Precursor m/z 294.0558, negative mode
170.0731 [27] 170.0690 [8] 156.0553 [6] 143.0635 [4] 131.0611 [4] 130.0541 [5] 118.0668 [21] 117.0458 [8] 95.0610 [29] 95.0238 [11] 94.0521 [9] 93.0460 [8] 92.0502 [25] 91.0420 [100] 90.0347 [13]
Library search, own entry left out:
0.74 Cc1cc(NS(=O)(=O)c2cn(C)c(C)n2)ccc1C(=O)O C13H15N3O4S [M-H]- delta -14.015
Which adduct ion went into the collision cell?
[M-H]-
Which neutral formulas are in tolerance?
C12H19ClFNS2 (-0.2 ppm), C12H13N3O4S (+1.4 ppm), C7H8F3N7O3 (-3.4 ppm), C8H12F2N5O3P (-5.1 ppm), C13H14FN3S2 (+6.0 ppm); 51 CHNOPSFCl formulas within 10 ppm
What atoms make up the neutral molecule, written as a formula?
C12H13N3O4S
Formula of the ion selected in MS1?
C12H12N3O4S-
Annotate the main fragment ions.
95.0610 C5H7N2-, 92.0502 C6H6N-, 90.0347 C6H4N-
Structure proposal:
Cc1nc(S(=O)(=O)Nc2ccc(C(=O)O)cc2)cn1C
Molecule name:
4-(1,2-dimethyl-1H-imidazole-4-sulfonamido)benzoic acid
Instrument:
Bruker timsTOF Pro 2
CE:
60 eV
CCS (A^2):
169.0
